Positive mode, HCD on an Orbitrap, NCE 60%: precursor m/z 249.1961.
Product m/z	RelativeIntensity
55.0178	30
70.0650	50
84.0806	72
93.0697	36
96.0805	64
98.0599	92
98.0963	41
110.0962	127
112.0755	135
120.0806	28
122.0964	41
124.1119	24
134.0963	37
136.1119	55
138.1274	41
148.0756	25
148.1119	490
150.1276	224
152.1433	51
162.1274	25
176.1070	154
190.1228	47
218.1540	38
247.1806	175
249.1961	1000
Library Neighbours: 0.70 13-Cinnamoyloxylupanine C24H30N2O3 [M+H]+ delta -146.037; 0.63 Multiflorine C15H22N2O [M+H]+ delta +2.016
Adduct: [M+H]+
Neutral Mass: 248.1889
Formula: C15H24N2O
Precursor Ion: C15H25N2O+
Fragments: 176.1070 C11H14NO+; 150.1276 C10H16N+; 148.1119 C10H14N+; 112.0755 C6H10NO+; 110.0962 C7H12N+; 98.0599 C5H8NO+; 96.0805 C6H10N+; 84.0806 C5H10N+
Smiles: O=C1CCCC2C3CCCN4CCCC(CN12)C34
Reported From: Sophora flavescens, Sophora alopecuroides, Sophora tonkinensis, Sophora pachycarpa and others
